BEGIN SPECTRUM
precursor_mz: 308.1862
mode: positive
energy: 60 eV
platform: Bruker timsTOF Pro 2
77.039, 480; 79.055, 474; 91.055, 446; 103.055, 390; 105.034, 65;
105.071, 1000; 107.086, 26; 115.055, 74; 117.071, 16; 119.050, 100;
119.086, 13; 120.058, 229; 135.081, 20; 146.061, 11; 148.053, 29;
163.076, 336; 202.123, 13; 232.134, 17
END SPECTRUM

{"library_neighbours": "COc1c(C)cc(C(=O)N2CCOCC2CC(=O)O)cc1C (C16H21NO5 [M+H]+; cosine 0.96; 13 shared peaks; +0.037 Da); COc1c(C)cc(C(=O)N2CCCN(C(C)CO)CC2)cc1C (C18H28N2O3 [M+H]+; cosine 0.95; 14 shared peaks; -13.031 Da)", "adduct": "[M+H]+", "formula": "C17H25NO4", "diagnostic_ions": "105.034 = benzoyl, 77.039 = phenyl", "smiles": "COCC1CC(OC)CN1C(=O)c1cc(C)c(OC)c(C)c1", "name": "(2S,4R)-4-methoxy-1-(4-methoxy-3,5-dimethylbenzoyl)-2-(methoxymethyl)pyrrolidine"}
